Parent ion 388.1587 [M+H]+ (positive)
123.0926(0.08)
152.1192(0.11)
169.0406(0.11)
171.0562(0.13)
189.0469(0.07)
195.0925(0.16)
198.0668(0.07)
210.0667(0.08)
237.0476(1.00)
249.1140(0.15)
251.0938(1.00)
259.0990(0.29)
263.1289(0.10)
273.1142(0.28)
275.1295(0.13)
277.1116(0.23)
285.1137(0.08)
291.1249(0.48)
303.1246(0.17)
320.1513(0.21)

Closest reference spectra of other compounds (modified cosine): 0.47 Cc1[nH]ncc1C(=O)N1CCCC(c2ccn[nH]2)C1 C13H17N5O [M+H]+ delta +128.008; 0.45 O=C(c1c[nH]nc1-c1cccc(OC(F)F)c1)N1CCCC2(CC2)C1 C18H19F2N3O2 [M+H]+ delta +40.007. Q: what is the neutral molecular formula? C19H19F2N5O2. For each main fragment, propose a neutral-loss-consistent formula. 303.1246 C18H15N4O+; 237.0476 C11H7F2N2O2+; 210.0667 C12H8N3O+. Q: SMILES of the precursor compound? Cn1cc(C2CCN(C(=O)c3c[nH]nc3-c3cccc(OC(F)F)c3)C2)cn1. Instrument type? Bruker timsTOF Pro 2. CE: 40 eV. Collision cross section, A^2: 190.2.
